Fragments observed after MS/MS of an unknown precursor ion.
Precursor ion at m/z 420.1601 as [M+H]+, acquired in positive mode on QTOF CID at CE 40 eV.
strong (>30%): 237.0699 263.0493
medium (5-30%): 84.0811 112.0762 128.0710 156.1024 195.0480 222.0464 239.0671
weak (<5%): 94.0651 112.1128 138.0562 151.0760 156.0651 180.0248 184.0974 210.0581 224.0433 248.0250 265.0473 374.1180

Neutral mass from [M+H]+: 420.1601 - 1.0073 = 419.1528 Da.
A 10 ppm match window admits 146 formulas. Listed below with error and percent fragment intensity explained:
C18H30NO6PS -0.8 ppm, 78%
C13H25N9O3S2 +1.5 ppm, 81%
C28H21NO3 +1.6 ppm, 89%
C18H19F2N7O3 +2.6 ppm, 82%
C20H25N3O5S +3.2 ppm, 98%
Assigned: C20H25N3O5S; ppm error +3.2; rings + double bonds 10.
Breaking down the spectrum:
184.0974 C9H14NO3+, loss of C11H12N2O2S
156.1024 C8H14NO2+, loss of C12H12N2O3S
128.0710 C6H10NO2+, loss of C14H16N2O3S
112.0762 C6H10NO+, loss of C14H16N2O4S
84.0811 C5H10N+, loss of C15H16N2O5S; tetrahydropyridinium (piperidine type)
Substructures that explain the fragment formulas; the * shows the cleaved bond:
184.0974 *C(=O)C1CCN(C(=O)OCC)CC1
156.1024 *C1CCN(C(=O)OCC)CC1
84.0811 *C1CCN(*)CC1
We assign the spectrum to ethyl 4-{[4-(2,4-dimethoxyphenyl)-1,3-thiazol-2-yl]carbamoyl}piperidine-1-carboxylate, formula C20H25N3O5S, SMILES CCOC(=O)N1CCC(C(=O)Nc2nc(-c3ccc(OC)cc3OC)cs2)CC1.
Alternative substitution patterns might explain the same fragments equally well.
